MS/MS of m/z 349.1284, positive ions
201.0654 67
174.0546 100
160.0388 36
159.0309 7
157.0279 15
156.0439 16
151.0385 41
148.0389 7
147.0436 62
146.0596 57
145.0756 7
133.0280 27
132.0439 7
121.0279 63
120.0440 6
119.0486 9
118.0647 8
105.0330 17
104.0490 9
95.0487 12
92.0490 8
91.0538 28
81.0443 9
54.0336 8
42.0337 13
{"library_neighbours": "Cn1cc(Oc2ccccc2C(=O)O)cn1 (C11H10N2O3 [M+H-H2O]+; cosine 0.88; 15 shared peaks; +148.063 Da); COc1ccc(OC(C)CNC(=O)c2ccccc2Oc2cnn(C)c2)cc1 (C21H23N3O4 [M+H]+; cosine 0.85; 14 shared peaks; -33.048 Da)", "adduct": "[M+H]+", "formula": "C19H16N4O3", "fragments": "201.0654 C11H9N2O2+, 160.0388 C9H6NO2+, 121.0279 C7H5O2+", "diagnostic_ions": "105.0330 = benzoyl, 91.0538 = benzyl/tropylium", "smiles": "Cn1cc(Oc2ccccc2C(=O)Nc2ccc3c(c2)CC(=O)N3)cn1", "instrument": "Orbitrap ID-X", "collision_energy": "NCE 60"}
